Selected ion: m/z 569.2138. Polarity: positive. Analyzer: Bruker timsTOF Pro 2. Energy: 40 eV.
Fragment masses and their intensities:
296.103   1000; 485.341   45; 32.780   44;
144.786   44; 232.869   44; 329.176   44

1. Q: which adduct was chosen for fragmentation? [2M+Na]+
2. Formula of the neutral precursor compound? C14H15N3O3
3. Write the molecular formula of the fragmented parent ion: C28H30N6NaO6+
4. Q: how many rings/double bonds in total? 9
